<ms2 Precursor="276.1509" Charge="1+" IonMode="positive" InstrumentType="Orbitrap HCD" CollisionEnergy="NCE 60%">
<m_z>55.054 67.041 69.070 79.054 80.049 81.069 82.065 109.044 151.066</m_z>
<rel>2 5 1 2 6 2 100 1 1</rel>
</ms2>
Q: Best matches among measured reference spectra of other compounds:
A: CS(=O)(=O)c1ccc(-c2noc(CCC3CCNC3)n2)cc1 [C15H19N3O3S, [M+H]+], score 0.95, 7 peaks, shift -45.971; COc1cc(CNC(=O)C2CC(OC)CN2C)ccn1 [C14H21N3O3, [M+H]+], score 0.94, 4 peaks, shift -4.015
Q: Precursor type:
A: [M+H]+
Q: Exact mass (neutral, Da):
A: 275.1434
Q: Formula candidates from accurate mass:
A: C7H20ClF2N7 (-0.2 ppm), C15H18FN3O (+0.8 ppm), C17H22ClN (-1.6 ppm), C12H19F2N3O2 (-3.3 ppm)
Q: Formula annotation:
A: C15H18FN3O
Q: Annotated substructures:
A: secondary amine, benzene ring, pyrrolidine, aryl fluoride
Q: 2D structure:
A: Cc1ccc(-c2noc(CCC3CCNC3)n2)cc1F
